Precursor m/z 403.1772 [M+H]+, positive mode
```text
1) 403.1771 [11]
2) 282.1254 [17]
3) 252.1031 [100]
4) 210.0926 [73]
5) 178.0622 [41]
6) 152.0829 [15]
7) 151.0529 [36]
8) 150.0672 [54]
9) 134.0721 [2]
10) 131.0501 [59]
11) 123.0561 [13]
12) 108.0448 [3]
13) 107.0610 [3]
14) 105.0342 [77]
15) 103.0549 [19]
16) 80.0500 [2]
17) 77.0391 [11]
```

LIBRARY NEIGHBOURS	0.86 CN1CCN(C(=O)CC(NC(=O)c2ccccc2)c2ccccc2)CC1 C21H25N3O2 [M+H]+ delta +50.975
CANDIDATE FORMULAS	C23H22N4O3 (+1.8 ppm), C12H24F2N6O7 (+6.1 ppm), C14H25F3N4O6 (-6.7 ppm); 123 CHNOPSFCl formulas within 10 ppm
FORMULA	C23H22N4O3
FRAGMENTS	252.1031 C16H14NO2+; 210.0926 C14H12NO+; 105.0342 C7H5O+
DIAGNOSTIC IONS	105.0342 = benzoyl; 77.0391 = phenyl
SMILES	O=C(NC(CC(=O)N1CCc2nc[nH]c(=O)c2C1)c1ccccc1)c1ccccc1
INSTRUMENT	Bruker timsTOF Pro 2
COLLISION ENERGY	20/40/60 eV combined
CCS	203.0
